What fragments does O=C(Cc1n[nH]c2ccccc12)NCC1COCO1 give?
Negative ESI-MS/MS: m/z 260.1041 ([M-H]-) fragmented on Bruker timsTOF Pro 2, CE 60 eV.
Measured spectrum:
101.040 57
102.035 126 C7H4N-
115.030 31 C7H3N2-
117.046 417 C7H5N2-
130.053 298 C8H6N2-
131.061 999 C8H7N2-
Ion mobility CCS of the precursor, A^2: 160.6
